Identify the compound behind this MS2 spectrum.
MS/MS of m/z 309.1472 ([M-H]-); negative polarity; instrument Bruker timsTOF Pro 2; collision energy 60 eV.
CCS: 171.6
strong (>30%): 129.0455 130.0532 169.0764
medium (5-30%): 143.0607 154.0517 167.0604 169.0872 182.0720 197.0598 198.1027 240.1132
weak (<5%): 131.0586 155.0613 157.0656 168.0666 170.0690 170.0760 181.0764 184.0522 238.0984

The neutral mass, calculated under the [M-H]- assumption, is 309.1472 + 1.0073 = 310.1545 Da.
With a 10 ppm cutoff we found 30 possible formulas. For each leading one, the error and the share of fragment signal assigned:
C16H18N6O +0.9 ppm, 94%
C13H19FN6O2 -2.8 ppm, 78%
C14H23N4O2P -4.5 ppm, 74%
C9H23N6O4P +8.5 ppm, 75%
C16H23FN2OS +9.6 ppm, 77%
Of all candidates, C16H18N6O explains the product ions best (+0.9 ppm, RDBE 11).
How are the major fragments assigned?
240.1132 C14H14N3O-, loss of C2H3N3
198.1027 C12H12N3-, loss of C4H5N3O
182.0720 C11H8N3-, loss of C5H9N3O
143.0607 C9H7N2-, loss of C7H10N4O
130.0532 C8H6N2-, loss of C8H11N4O
129.0455 C8H5N2-, loss of C8H12N4O
ID: O=C(Cc1ccc2[nH]ncc2c1)N1CCCC1Cn1ccnn1  FORMULA: C16H18N6O
